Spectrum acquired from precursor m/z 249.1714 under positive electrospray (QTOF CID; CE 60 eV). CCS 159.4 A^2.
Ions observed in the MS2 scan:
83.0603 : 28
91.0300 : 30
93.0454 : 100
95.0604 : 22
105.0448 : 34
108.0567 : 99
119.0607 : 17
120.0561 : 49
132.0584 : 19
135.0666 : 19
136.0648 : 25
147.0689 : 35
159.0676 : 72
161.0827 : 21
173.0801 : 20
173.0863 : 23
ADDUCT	[M+H]+
NEUTRAL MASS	248.1637
FORMULA	C13H20N4O
SMILES	CCCN(CC(C)(C)O)c1nc(C)cc(C#N)n1
